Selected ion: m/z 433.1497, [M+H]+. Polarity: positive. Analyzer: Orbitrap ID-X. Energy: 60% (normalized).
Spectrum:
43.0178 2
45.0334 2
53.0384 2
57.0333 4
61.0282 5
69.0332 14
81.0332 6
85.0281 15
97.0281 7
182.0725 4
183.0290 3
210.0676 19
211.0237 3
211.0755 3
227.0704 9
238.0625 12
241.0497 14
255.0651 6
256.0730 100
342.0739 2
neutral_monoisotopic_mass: 432.1420. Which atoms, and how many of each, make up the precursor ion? C22H25O9+. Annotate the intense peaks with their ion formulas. 256.0730 C15H12O4+, 241.0497 C14H9O4+, 238.0625 C15H10O3+, 227.0704 C14H11O3+, 210.0676 C14H10O2+, 97.0281 C5H5O2+, 85.0281 C4H5O2+, 69.0332 C4H5O+. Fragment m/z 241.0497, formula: C14H9O4+. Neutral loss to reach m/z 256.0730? C7H13O5. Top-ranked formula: C22H24O9. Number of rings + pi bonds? 11. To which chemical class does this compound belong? Benzenoids / Anthracenes. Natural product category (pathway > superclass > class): Polyketides / Polycyclic aromatic polyketides. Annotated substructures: ketone, phenol, alcohol, methoxy, benzene ring. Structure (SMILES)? COc1c(O)ccc2c1C(=O)c1c(O)cc(C)cc1C2C1OC(CO)C(O)C(O)C1O. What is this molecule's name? Homonataloin B.
